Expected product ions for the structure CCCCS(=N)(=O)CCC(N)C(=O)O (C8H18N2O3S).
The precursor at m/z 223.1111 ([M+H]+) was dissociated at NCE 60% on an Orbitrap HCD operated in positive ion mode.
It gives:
104.016 4
102.055 7
88.021 3
86.006 2
84.044 5
74.060 9
74.023 22
66.001 2
62.990 5
58.995 4
57.070 5
56.049 100
55.054 5
47.990 4
44.049 5
